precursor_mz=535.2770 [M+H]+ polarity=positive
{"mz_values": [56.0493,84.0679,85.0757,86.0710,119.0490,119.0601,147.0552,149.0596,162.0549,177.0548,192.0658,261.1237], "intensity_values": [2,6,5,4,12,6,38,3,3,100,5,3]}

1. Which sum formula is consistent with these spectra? C27H34N8O4
2. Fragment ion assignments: 177.0548 C10H9O3+; 147.0552 C8H7N2O+; 119.0601 C7H7N2+; 119.0490 C8H7O+; 84.0679 C4H8N2+
3. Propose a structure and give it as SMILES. COC(=O)c1cc(CN2CCN(C(=N)N)CC2)cc(C(=O)N2CCN(C(=O)c3ccc(C(=N)N)cc3)CC2)c1
4. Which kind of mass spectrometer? Orbitrap ID-X
5. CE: NCE 60
